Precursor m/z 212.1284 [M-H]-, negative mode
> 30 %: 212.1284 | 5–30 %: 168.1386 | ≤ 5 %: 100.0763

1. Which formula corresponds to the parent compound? C11H19NO3
2. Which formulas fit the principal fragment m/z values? 168.1386 C10H18NO-, 100.0763 C5H10NO-
3. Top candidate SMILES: CC(C)(C)C(=O)N1CCC(C(=O)O)CC1
4. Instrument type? Orbitrap ID-X
5. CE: 20% (normalized)
